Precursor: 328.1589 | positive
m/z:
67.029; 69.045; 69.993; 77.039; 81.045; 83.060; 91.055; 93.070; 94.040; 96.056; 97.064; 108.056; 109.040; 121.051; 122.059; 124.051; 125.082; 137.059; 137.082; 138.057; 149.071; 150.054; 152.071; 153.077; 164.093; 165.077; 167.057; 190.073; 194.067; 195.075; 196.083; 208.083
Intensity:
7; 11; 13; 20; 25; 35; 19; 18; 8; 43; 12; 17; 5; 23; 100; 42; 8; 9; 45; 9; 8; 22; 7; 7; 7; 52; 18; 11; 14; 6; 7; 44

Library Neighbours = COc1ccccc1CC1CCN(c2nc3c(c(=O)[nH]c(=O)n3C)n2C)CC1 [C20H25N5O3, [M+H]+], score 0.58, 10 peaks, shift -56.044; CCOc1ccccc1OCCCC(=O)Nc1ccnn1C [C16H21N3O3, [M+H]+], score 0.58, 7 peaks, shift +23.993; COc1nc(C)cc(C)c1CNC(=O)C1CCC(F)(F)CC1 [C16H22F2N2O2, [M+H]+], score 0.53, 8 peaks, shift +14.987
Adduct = [M+H]+
Formula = C14H19F2N5O2
Precursor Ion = C14H20F2N5O2+
Fragments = 208.083 C8H10N5O2+, 194.067 C7H8N5O2+, 190.073 C8H8N5O+, 167.057 C6H7N4O2+, 137.082 C6H9N4+, 121.051 C5H5N4+, 91.055 C7H7+, 77.039 C6H5+
Smiles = Cn1c(NCC2CCCCC2(F)F)nc2c1c(=O)[nH]c(=O)n2C
Instrument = Bruker timsTOF Pro 2
Collision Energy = 60 eV
Ccs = 174.5
